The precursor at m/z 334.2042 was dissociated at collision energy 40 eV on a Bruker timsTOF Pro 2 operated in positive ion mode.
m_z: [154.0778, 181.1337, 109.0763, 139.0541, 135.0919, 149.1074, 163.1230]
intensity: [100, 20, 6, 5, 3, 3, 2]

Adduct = [M+H]+
Candidate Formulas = C17H24FN5O (+1.3 ppm), C15H29FN3O2P (-3.7 ppm), C20H23N5 (+4.7 ppm), C11H26F3N5O3 (-5.6 ppm), C12H27N7O2S (+6.7 ppm); 19 CHNOPSFCl formulas within 10 ppm
Formula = C17H24FN5O
Smiles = CCc1ncnc(NCC2CCCOC2c2cnn(CC)c2)c1F
